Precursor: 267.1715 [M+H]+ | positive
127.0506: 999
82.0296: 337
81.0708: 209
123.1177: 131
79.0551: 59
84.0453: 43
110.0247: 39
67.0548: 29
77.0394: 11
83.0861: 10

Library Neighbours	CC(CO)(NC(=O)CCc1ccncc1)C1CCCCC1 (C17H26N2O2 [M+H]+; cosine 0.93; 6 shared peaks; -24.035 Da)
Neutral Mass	266.1630
Formula	C14H22N2O3
Precursor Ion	C14H23N2O3+
Groups	amide; alcohol
Smiles	Cc1cc(C(=O)NC(C)(CO)C2CCCCC2)on1
Instrument	Bruker timsTOF Pro 2
Collision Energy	20/40/60 eV combined
